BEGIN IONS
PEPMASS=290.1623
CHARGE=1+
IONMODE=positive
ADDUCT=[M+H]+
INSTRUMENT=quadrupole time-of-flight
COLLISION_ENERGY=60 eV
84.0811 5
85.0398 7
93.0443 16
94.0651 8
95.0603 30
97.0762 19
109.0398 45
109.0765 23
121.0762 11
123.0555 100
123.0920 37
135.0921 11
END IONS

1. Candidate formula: C14H19N5O2
2. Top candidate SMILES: Cc1cnn(C)c1C(=O)NC1CCCC1Oc1cn[nH]c1
